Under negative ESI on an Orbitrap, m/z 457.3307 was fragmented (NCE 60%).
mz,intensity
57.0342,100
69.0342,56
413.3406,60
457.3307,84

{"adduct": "[M-H]-", "formula": "C29H46O4", "neutral_losses": "CO2 (carbon dioxide) to 413.3406", "smiles": "CC(=O)C1CCC2(C(=O)O)CCC3(C)C(CCC4C5(C)CCC(O)C(C)(C)C5CCC43C)C12", "name": "Platanic acid", "reported_from": "Melaleuca ericifolia, Melaleuca leucadendra"}
